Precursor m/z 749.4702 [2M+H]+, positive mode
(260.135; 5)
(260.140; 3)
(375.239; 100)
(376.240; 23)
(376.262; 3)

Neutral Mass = 374.2318
Formula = C20H30N4O3
Fragments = 375.239 C20H31N4O3+; 260.140 C14H18N3O2+
Rdbe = 8
Groups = tertiary amine; urea; pyridine; piperidine; morpholine
Smiles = CC1(C)COCCN1CCNC(=O)N1CC2CC(C1)c1cccc(=O)n1C2
Instrument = Bruker timsTOF Pro 2
Collision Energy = 40 eV
Ccs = 266.8
